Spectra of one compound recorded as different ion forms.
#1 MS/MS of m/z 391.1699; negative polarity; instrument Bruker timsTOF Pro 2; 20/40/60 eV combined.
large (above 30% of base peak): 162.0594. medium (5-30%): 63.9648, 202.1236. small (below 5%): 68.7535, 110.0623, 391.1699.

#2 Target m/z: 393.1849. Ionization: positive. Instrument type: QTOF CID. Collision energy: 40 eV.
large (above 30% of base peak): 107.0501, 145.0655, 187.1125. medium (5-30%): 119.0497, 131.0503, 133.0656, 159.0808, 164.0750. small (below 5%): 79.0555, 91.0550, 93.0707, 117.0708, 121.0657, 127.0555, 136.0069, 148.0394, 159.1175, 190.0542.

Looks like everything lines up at 392.1772 from 391.1699 as [M-H]-; 392.1776 from 393.1849 as [M+H]+ neutral.
Formula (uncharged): C20H28N2O4S. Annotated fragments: from the [M+H]+ precursor, 187.1125 C13H15O+, 164.0750 C6H14NO2S+, 145.0655 C10H9O+, 119.0497 C8H7O+, 107.0501 C7H7O+. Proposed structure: CC1CCS(=O)(=O)CCN1C(=O)NC1CC2(CCCC2)Oc2ccccc21.
